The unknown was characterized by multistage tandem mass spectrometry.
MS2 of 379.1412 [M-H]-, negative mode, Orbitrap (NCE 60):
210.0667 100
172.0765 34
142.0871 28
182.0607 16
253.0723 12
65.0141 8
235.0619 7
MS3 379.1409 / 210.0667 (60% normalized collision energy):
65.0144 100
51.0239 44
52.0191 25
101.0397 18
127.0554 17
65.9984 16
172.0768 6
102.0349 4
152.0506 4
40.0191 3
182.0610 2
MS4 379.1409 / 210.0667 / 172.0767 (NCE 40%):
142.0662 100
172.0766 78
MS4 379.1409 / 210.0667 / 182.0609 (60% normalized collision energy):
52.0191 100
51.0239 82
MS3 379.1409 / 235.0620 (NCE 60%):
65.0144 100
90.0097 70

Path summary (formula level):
C20H19N4O4-, minus C8H11NO3 gives C12H8N3O-, minus N2 gives C12H8NO-
C20H19N4O4-, minus C7H12O3 gives C13H7N4O-
Q: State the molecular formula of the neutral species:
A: C20H20N4O4
Q: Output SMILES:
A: c1(-c2ccccc2)cc(=O)n2[nH]cc(C(=O)NC3CCCCC3C(=O)O)c2n1
